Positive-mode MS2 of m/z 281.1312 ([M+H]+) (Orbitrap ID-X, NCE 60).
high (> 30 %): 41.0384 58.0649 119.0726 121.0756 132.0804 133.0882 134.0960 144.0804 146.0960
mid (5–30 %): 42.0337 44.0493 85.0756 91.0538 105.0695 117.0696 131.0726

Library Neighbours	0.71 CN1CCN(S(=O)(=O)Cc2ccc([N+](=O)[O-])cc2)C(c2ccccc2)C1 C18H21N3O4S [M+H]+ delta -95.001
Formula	C14H20N2O2S
Precursor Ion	C14H21N2O2S+
Fragments	146.0960 C10H12N+; 134.0960 C9H12N+; 41.0384 C3H5+
Smiles	CN1CCN(S(=O)(=O)C2CC2)C(c2ccccc2)C1
